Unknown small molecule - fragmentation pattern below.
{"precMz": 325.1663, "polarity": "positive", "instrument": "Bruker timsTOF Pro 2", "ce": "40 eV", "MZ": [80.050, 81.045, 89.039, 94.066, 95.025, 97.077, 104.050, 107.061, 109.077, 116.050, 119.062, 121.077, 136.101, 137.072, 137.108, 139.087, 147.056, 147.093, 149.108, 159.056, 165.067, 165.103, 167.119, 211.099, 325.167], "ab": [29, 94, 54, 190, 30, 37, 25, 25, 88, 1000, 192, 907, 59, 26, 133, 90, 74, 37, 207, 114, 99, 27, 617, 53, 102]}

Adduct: [M+H]+
Precursor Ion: C18H21N4O2+
Formula: C18H20N4O2
Rdbe: 11
Smiles: N#Cc1cccc(CNC(=O)C2CCOC2c2ccnn2CC)c1
